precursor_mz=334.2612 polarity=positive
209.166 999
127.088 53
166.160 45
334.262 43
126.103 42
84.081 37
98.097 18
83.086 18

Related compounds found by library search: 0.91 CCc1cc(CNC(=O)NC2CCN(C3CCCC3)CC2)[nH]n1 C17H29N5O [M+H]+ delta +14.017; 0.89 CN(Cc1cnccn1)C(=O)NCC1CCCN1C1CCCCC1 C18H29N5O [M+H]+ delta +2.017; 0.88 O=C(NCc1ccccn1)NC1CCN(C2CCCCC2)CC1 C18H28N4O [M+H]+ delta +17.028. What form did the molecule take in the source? [M+H]+. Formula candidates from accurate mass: C16H36N3O2P (-1.8 ppm), C18H31N5O (+3.2 ppm), C18H39NS2 (+4.6 ppm), C15H35N5OS (-6.9 ppm), C17H35NO5 (+7.2 ppm); 7 CHNOPSFCl formulas within 10 ppm. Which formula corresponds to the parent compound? C18H31N5O. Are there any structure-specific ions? 84.081 = tetrahydropyridinium (piperidine type). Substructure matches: tertiary amine; urea; piperidine; pyrazole. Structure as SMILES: c1ccnn1CCN(C)C(=O)NC1CCN(CC2CCCC2)CC1. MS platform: Bruker timsTOF Pro 2. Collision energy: 20/40/60 eV combined. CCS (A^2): 181.5.
